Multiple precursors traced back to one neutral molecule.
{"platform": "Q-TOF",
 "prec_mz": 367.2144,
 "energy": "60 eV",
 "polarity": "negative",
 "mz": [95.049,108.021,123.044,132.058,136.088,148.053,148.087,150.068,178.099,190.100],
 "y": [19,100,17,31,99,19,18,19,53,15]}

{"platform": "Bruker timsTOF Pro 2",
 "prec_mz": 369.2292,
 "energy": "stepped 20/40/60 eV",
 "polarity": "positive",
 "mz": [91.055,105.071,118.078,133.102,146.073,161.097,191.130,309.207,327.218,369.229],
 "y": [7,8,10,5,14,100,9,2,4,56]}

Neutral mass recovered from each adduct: 368.2217 from 367.2144 as [M-H]-, 368.2219 from 369.2292 as [M+H]+.
FORMULA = C21H28N4O2
FRAGMENTS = from the [M-H]- precursor, 178.099 C9H12N3O-; 148.053 C7H6N3O-; 136.088 C7H10N3-; 132.058 C7H6N3-; 108.021 C4H2N3O-
SMILES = CC(=O)Nc1c[nH]nc1C1CCCN(C(=O)c2ccc(C(C)(C)C)cc2)C1
